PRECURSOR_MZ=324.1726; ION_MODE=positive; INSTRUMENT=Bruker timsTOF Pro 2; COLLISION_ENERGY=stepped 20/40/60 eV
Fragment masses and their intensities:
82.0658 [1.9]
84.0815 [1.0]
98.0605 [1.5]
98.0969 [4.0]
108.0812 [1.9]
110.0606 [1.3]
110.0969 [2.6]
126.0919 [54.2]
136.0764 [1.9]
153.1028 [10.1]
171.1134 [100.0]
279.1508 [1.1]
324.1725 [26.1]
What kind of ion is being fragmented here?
[M+H]+
Which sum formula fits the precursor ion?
C16H23FN3O3+
Give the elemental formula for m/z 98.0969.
C6H12N+
Q: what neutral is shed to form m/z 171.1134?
C8H8FNO
Give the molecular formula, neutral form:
C16H22FN3O3
Propose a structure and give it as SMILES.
CC(C(=O)Nc1ccc(C)cc1F)N1CCCC(O)(C(N)=O)C1
